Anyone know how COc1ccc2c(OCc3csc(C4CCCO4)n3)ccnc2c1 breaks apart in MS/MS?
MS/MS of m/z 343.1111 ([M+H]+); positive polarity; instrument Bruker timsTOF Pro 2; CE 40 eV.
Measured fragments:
MINOR: 138.038, 150.038, 198.056, 231.035, 246.058, 98.006, 313.100, 212.070, 176.071, 245.050, 213.078, 214.086
INTERMEDIATE: 188.071, 343.112, 158.061, 273.070, 325.102, 230.028
DOMINANT: 168.049, 71.050
